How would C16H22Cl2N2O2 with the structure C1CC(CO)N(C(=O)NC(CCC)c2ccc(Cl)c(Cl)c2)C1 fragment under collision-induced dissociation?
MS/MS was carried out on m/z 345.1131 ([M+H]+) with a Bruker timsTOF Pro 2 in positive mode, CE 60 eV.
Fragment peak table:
mz,Intensity
67.0548,4
82.0655,4
84.0812,33
85.0652,2
89.0392,5
99.0004,3
102.0919,21
123.0003,16
132.9610,2
158.9769,100
CCS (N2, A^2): 186.7
